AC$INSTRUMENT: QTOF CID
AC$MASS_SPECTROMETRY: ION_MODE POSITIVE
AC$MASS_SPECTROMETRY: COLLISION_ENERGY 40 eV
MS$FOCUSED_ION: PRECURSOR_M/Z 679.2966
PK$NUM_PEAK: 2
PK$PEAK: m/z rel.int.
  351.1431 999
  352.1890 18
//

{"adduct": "[2M+Na]+", "neutral_mass": "328.1535", "formula": "C17H20N4O3"}
